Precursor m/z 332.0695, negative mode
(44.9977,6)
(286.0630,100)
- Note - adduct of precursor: [M+HCOO]-
- What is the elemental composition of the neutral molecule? C16H14ClNO2
- Fragment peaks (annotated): 286.0630 C16H13ClNO2-
- Compound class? Phenylpropanoids and polyketides > Cinnamic acids and derivatives > Cinnamic acid amides
- Elucidated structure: COc1cccc(NC(=O)C=Cc2ccc(Cl)cc2)c1
- Instrument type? Orbitrap ID-X
- Which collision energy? NCE 15
